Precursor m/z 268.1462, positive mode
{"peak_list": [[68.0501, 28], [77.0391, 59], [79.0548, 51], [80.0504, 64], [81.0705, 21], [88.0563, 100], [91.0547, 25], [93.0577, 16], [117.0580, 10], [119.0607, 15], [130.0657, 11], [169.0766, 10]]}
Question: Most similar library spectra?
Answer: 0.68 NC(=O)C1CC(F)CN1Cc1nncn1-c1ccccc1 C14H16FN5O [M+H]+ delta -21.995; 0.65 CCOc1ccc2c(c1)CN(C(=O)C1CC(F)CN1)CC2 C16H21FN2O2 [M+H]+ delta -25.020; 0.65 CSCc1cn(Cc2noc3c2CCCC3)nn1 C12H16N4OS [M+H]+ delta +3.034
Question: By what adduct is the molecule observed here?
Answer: [M+H]+
Question: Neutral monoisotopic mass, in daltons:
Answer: 267.1383
Question: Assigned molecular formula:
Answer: C13H18FN3O2
Question: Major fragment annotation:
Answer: 93.0577 C6H7N+; 88.0563 C4H7FN+; 68.0501 C4H6N+
Question: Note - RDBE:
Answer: 6
Question: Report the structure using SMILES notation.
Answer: NC(=O)C1CC(F)CN1Cc1noc2c1CCCC2
Question: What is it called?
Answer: (2S,4R)-4-fluoro-1-[(4,5,6,7-tetrahydro-1,2-benzoxazol-3-yl)methyl]pyrrolidine-2-carboxamide
Question: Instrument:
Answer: Bruker timsTOF Pro 2
Question: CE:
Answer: 60 eV
Question: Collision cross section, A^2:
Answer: 161.4
